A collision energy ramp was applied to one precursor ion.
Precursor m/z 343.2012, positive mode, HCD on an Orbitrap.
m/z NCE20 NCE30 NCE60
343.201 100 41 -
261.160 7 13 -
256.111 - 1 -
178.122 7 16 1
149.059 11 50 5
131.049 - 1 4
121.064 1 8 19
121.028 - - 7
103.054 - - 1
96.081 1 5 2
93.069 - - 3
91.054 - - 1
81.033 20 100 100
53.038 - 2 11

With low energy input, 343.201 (C20H27N2O3+) is the prominent product ion; with high energy input, 81.033 (C5H5O+) is.
ADDUCT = [M+H]+
FRAGMENTS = 261.160 C15H21N2O2+, 178.122 C11H16NO+, 149.059 C9H9O2+, 121.064 C8H9O+, 81.033 C5H5O+, 53.038 C4H5+
FORMULA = C20H26N2O3
SMILES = CCOc1ccccc1C(=O)NCC1CCN(Cc2ccco2)CC1
